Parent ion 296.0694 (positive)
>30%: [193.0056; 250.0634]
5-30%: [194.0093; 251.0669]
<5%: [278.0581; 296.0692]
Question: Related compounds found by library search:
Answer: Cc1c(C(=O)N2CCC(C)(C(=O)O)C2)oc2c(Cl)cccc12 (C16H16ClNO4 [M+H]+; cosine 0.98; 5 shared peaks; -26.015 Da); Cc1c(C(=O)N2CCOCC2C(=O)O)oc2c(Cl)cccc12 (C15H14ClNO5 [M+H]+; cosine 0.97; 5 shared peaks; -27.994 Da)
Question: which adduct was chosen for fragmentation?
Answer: [M+H]+
Question: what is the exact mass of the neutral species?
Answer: 295.0611
Question: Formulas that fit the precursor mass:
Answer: C14H14ClNO4 (+3.3 ppm), C9H14FN3O5S (-5.7 ppm), C7H8F3N7O3 (-6.6 ppm), C7H11ClFN7O3 (+8.6 ppm), C15H9N3O4 (+9.5 ppm); 51 CHNOPSFCl formulas within 10 ppm
Question: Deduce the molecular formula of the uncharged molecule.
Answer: C14H14ClNO4
Question: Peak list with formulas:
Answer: 250.0634 C13H13ClNO2+; 193.0056 C10H6ClO2+
Question: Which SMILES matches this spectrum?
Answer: c12cccc(Cl)c1oc(C(=O)NC(C)(C)C(=O)O)c2C
Question: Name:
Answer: 2-[(7-chloro-3-methyl-1-benzofuran-2-yl)formamido]-2-methylpropanoic acid
Question: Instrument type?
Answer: Bruker timsTOF Pro 2
Question: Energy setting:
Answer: 20 eV
